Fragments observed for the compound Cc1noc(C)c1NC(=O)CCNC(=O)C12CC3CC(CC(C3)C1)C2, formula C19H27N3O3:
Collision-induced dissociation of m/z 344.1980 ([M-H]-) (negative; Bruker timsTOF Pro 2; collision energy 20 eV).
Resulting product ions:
<5%: 111.0572, 112.0407, 123.0566, 153.0671, 165.0672, 232.1355, 304.1739, 326.1882. 5-30%: 124.0410, 138.0440, 178.1240, 303.1767. >30%: 302.1875, 344.1985.
Ion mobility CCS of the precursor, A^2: 188.6
